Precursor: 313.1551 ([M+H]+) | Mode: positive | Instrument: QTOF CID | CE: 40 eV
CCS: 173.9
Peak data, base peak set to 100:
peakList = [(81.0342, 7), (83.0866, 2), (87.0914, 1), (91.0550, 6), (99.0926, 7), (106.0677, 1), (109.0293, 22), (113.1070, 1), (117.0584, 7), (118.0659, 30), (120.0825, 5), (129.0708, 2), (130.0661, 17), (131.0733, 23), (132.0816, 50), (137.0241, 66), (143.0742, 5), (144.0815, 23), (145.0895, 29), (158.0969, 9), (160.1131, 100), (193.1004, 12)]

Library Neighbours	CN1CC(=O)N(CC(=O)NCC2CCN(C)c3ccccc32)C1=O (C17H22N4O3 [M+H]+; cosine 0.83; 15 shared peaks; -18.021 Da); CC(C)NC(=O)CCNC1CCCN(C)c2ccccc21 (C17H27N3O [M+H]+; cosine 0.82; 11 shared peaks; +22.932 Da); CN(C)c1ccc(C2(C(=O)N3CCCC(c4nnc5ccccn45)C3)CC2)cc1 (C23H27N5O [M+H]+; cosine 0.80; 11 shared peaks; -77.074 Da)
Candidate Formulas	C10H22ClFN6O2 (+0.5 ppm), C11H26ClN4O2P (-1.2 ppm), C18H20N2O3 (+1.4 ppm), C12H26Cl2N4O (-1.7 ppm); 37 CHNOPSFCl formulas within 10 ppm
Formula	C18H20N2O3
Fragments	160.1131 C11H14N+; 145.0895 C10H11N+; 144.0815 C10H10N+; 137.0241 C7H5O3+; 132.0816 C9H10N+; 131.0733 C9H9N+; 118.0659 C8H8N+; 109.0293 C6H5O2+
Rdbe	10
Groups	amide; phenol; aniline nitrogen; benzene ring
Smiles	Oc1cc(O)cc(C(=O)NCC2CCN(C)c3ccccc32)c1
